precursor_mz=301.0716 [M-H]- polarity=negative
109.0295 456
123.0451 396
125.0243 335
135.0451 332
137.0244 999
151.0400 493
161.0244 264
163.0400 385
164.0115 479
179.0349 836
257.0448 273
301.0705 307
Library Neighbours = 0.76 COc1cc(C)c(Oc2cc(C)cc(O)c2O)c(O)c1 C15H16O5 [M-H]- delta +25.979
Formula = C16H14O6
Fragments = 179.0349 C9H7O4-, 164.0115 C8H4O4-, 151.0400 C8H7O3-, 137.0244 C7H5O3-, 109.0295 C6H5O2-
Smiles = Oc1cc2c(cc1O)C1c3ccc(O)c(O)c3OCC1(O)C2
Name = Hematoxylin
Main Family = Fabaceae
Instrument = Orbitrap ID-X
Collision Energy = NCE 45%
